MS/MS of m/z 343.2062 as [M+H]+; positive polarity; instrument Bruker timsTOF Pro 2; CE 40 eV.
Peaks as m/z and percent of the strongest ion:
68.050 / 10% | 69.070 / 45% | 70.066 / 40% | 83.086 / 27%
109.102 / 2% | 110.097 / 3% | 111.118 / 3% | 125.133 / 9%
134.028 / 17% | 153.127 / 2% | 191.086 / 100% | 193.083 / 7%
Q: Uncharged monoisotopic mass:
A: 342.1977
Q: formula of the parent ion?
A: C17H31N2O3S+
Q: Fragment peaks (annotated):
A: 134.028 C4H8NO2S+, 125.133 C9H17+, 111.118 C8H15+, 110.097 C7H12N+, 83.086 C6H11+, 70.066 C4H8N+, 69.070 C5H9+, 68.050 C4H6N+
Q: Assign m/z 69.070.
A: C5H9+
Q: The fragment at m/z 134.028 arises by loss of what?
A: C13H23NO
Q: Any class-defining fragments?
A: 70.066 = pyrrolinium (proline/pyrrolidine immonium)
Q: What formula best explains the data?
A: C17H30N2O3S
Q: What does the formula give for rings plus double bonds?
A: 4
Q: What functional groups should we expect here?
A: amide, sulfonamide, pyrrolidine
Q: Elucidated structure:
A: CC1(C)CCCC(CC(=O)N2CCC(S(=O)(=O)NC3CC3)C2)C1
